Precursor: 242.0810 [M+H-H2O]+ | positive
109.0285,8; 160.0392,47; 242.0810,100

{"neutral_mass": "259.0845", "candidate_formulas": "C14H13NO4 (-0.7 ppm), C7H13N7O2S (-3.3 ppm), C8H14N5O3P (+3.3 ppm), C9H13F4NO3 (+4.4 ppm), C8H19Cl2N3O2 (-4.4 ppm); 11 CHNOPSFCl formulas within 5 ppm", "formula": "C14H13NO4", "precursor_ion": "C14H12NO3+", "fragments": "160.0392 C9H6NO2+, 109.0285 C6H5O2+", "smiles": "Cc1cccc(C(=O)O)c1NC(=O)c1ccoc1C", "instrument": "Orbitrap ID-X", "collision_energy": "20% (normalized)"}
